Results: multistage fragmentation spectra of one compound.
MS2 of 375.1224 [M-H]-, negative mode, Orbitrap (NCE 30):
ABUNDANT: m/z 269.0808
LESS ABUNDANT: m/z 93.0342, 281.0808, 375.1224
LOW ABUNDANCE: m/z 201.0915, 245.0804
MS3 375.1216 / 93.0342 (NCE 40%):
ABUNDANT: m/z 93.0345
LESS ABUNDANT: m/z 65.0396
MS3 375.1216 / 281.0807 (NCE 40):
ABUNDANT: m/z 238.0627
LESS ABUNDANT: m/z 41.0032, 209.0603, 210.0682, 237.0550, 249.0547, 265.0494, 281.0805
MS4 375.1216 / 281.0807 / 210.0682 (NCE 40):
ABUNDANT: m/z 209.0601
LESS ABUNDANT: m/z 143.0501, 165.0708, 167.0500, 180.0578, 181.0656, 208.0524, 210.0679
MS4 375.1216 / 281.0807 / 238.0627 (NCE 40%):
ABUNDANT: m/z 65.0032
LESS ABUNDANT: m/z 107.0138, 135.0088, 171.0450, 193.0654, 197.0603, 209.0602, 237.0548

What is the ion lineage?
C23H19O5-, minus C17H14O4 gives C6H5O-
C23H19O5-, minus C6H6O gives C17H13O4-, minus C3H3O2 gives C14H10O2-
C23H19O5-, minus C6H6O gives C17H13O4-, minus C2H3O gives C15H10O3-
Which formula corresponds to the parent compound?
C23H20O5
Can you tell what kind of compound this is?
Linear diarylheptanoids
Write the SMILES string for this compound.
COc1cc(O)c(Cc2ccccc2O)c(O)c1C(=O)C=Cc1ccccc1
